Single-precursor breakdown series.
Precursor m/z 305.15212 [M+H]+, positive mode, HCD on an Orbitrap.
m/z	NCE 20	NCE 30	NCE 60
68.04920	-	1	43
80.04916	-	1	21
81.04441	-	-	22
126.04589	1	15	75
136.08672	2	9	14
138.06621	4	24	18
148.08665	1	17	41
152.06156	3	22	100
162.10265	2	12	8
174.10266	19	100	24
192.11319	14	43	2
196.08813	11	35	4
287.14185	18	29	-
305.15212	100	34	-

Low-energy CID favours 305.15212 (C14H18FN6O+), whereas high-energy CID favours 152.06156 (C7H7FN3+).
Fragments: 287.14185 C14H16FN6+, 196.08813 C9H11FN3O+, 192.11319 C10H14N3O+, 174.10266 C10H12N3+, 162.10265 C9H12N3+, 152.06156 C7H7FN3+, 148.08665 C8H10N3+, 138.06621 C6H8N3O+
Formula: C14H17FN6O
Smiles: Fc1cnc(NCC2CCC(c3nc(C4CC4)n[nH]3)O2)nc1
